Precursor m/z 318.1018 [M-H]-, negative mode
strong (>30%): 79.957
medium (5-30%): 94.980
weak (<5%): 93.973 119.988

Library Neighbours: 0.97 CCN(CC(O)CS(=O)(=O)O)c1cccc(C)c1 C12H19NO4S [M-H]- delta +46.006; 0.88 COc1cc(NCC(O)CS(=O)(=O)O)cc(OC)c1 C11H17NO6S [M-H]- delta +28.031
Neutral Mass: 319.1090
Formula: C13H21NO6S
Precursor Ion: C13H20NO6S-
Diagnostic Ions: 79.957 = SO3 radical anion
Groups: alcohol, methoxy, aniline nitrogen, sulfonic acid, benzene ring
Name: DAOS
Smiles: CCN(CC(O)CS(=O)(=O)O)c1cc(OC)cc(OC)c1
Instrument: Orbitrap ID-X
Collision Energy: NCE 60%
